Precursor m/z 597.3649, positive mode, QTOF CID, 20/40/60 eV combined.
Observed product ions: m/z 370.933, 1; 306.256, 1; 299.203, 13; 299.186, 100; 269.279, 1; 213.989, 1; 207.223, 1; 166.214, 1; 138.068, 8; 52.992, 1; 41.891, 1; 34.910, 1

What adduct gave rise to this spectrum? [2M+H]+
Determine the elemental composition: C17H22N4O
Which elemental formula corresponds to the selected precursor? C34H45N8O2+
Which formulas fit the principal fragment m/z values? 299.186 C17H23N4O+; 138.068 C6H8N3O+
Any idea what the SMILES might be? CCn1nc(C)c(C(=O)N2CCCCCc3ccccc32)n1
Compound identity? 1-(2-ethyl-5-methyl-2H-1,2,3-triazole-4-carbonyl)-1,2,3,4,5,6-hexahydro-1-benzazocine
